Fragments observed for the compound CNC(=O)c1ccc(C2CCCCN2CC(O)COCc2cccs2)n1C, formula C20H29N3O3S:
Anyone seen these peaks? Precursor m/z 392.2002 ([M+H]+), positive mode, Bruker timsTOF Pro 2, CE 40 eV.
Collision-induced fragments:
97.011   100% C5H5S+ | 244.117   22% | 270.094   18% | 148.113   5% C10H14N+ | 229.056   4% | 147.104   3% C10H13N+ | 160.112   3% C11H14N+ | 134.097   2% C9H12N+
205.135   2% C12H17N2O+ | 242.062   2% | 203.076   2% | 288.107   2% C16H18NO2S+
CCS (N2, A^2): 191.8
